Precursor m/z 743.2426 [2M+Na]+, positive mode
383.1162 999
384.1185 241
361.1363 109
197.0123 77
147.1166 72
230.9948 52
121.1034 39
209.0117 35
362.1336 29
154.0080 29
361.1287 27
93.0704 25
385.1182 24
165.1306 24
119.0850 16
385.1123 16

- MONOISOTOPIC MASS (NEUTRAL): 360.1256
- Which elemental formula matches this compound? C17H20N4O3S
- PRECURSOR_FORMULA: C34H40N8NaO6S2+
- Annotate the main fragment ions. 230.9948 C7H4N4NaO2S+; 197.0123 C6H5N4O2S+; 147.1166 C11H15+
- Canonical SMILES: O=C(c1nnc(-c2cscn2)o1)N1CC2(CCC2)C1C1CCOCC1
- MS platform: Bruker timsTOF Pro 2
- CE: 20/40/60 eV combined
- CCS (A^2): 275.2
